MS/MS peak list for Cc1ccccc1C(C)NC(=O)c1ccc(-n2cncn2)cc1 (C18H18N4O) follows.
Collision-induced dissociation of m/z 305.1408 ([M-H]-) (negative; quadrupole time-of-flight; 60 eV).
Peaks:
mz=68.026 int=100 = C2H2N3-
mz=91.056 int=2 = C7H7-
mz=117.046 int=9
mz=143.049 int=75 = C10H7O-
mz=144.056 int=48 = C8H6N3-
mz=262.100 int=3 = C16H12N3O-
